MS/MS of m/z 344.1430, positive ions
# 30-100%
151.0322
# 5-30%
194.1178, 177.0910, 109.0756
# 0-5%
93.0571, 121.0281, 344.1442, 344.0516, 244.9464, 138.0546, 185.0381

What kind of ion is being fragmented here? [M+H]+. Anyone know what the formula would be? C18H21N3O2S. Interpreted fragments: 194.1178 C11H16NO2+; 177.0910 C11H13O2+; 151.0322 C7H7N2S+; 109.0756 C6H9N2+; 93.0571 C6H7N+. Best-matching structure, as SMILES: CC(C)COc1ccc(C(=O)NC(=S)NCc2cccnc2)cc1. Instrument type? Orbitrap ID-X. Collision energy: NCE 30.
